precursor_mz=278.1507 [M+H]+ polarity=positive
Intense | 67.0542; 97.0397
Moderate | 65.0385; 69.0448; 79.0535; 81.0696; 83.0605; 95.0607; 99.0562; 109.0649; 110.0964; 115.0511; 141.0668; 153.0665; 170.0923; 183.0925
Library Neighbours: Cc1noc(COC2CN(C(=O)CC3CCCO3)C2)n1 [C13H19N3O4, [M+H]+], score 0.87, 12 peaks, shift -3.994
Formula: C14H19N3O3
Groups: amide
Smiles: Cc1noc(COC2CN(C(=O)CC3C=CCC3)C2)n1
Name: 2-(cyclopent-2-en-1-yl)-1-{3-[(3-methyl-1,2,4-oxadiazol-5-yl)methoxy]azetidin-1-yl}ethan-1-one
Instrument: Bruker timsTOF Pro 2
Collision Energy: 40 eV
Ccs: 161.7
